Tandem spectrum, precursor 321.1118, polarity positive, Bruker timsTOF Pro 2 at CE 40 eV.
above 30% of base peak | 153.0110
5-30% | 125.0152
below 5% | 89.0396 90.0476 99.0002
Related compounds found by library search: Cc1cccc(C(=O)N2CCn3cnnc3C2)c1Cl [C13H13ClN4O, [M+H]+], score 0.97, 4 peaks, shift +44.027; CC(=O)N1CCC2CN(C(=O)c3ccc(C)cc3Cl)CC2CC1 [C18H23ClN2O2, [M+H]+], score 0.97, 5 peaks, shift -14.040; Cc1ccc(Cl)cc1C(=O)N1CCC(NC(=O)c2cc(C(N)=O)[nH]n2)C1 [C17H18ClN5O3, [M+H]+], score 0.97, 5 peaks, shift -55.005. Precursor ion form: [M+H]+. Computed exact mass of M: 320.1040. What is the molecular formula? C15H17ClN4O2. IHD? 9. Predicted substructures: amide, benzene ring, piperidine, aryl chloride. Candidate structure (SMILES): Cc1ccc(C(=O)N2CCC(n3cn[nH]c3=O)CC2)c(Cl)c1.
